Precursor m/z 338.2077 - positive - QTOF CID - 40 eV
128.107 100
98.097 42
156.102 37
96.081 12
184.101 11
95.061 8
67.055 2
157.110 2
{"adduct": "[M+H]+", "candidate_formulas": "C17H27N3O4 (+0.8 ppm), C20H26F3N (-3.9 ppm), C15H32NO5P (-4.1 ppm), C17H30ClF2NO (+6.0 ppm), C20H29ClFN (+9.4 ppm); 25 CHNOPSFCl formulas within 10 ppm", "formula": "C17H27N3O4", "fragments": "156.102 C8H14NO2+, 128.107 C7H14NO+, 98.097 C6H12N+", "smiles": "COC1CCCCN(CC(=O)N2CCC3(CC2)CNC(=O)C3)C1=O"}
